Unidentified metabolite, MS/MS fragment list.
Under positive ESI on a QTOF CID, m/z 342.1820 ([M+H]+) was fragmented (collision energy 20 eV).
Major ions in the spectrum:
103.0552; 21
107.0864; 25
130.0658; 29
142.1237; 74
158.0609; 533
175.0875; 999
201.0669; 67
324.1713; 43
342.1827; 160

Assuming [M+H]+, what neutral mass results? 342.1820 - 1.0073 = 341.1747 Da.
There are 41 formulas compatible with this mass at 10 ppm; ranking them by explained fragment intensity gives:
C12H23N9OS +0.3 ppm, 100%
C19H23N3O3 +2.3 ppm, 100%
C9H21F2N9O3 +3.5 ppm, 97%
C13H24N7O2P +5.3 ppm, 96%
Candidate C19H23N3O3 preferred (+2.3 ppm, RDBE 10); candidates such as C12H23N9OS achieve the same coverage only with more heteroatom kinds.
Explained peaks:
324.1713 C19H22N3O2+, loss of water (H2O)
201.0669 C11H9N2O2+, loss of C8H15NO
175.0875 C10H11N2O+, loss of C9H13NO2
158.0609 C10H8NO+, loss of C9H16N2O2
142.1237 C8H16NO+, loss of C11H8N2O2
Fragmentation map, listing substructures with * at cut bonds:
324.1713 *CC1C2CCC(C2)C1NC(=O)NCc1coc(-c2ccccc2)n1
201.0669 *C(=O)NCc1coc(-c2ccccc2)n1
175.0875 *NCc1coc(-c2ccccc2)n1
158.0609 *Cc1coc(-c2ccccc2)n1
Record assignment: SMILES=O=C(NCc1coc(-c2ccccc2)n1)NC1C2CCC(C2)C1CO; formula=C19H23N3O3
